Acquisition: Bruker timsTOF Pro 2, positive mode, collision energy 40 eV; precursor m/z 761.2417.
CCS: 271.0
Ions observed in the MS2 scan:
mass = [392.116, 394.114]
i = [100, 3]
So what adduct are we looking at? [2M+Na]+. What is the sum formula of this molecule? C18H19N5O2S.
